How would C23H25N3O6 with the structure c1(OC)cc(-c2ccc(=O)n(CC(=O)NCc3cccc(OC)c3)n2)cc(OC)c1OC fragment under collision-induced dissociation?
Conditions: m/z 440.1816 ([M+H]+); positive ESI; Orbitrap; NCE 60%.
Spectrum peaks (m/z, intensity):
243.076:100[C13H11N2O3+] 244.084:51[C13H12N2O3+] 229.061:28[C12H9N2O3+] 121.065:14[C8H9O+] 201.066:13[C11H9N2O2+] 215.082:12[C12H11N2O2+] 275.103:11[C14H15N2O4+] 245.056:10[C12H9N2O4+] 164.071:10[C9H10NO2+] 232.060:10[C12H10NO4+] 213.066:9[C12H9N2O2+] 217.061:7[C11H9N2O3+] 214.074:6[C12H10N2O2+] 247.084:6 216.066:4[C12H10NO3+] 91.054:3[C7H7+]
